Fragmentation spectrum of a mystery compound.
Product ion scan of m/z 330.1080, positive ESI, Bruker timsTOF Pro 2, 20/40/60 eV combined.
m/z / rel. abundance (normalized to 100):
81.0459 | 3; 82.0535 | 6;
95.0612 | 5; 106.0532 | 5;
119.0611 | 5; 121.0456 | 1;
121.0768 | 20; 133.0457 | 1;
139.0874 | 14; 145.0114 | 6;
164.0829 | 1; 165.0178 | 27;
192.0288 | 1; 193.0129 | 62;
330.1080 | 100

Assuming [M+H]+, what neutral mass results? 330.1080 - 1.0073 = 329.1007 Da.
Accurate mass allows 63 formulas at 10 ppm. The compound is C17H16FN3OS (+2.8 ppm, 11 rings plus double bonds).
Sub-formulas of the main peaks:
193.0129 C10H6FOS+, loss of C7H11N3
165.0178 C9H6FS+, loss of C8H11N3O
82.0535 C4H6N2+, loss of C13H11FNOS
Putative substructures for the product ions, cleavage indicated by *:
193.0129 *C(=O)c1sc2cccc(F)c2c1C
165.0178 *c1sc2cccc(F)c2c1C
All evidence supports C17H16FN3OS with the connectivity Cc1c(C(=O)NC2CCc3nccn3C2)sc2cccc(F)c12.
